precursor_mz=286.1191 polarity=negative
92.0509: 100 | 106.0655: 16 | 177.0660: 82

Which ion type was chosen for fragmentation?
[M-H]-
Formulas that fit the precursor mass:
C15H17N3O3 (-2.1 ppm), C8H23ClN5O2P (-4.9 ppm), C10H20F3N3OS (-5.4 ppm), C13H22NO4P (-7.9 ppm), C14H22ClNO3 (-8.5 ppm); 24 CHNOPSFCl formulas within 10 ppm
State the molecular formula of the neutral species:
C15H17N3O3
Note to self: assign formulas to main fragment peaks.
177.0660 C9H9N2O2-; 106.0655 C7H8N-; 92.0509 C6H6N-
Give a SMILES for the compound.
Cc1noc(C)c1CN(C)C(=O)C(=O)Nc1ccccc1
MS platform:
Bruker timsTOF Pro 2
Collision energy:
stepped 20/40/60 eV
Collision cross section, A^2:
178.2
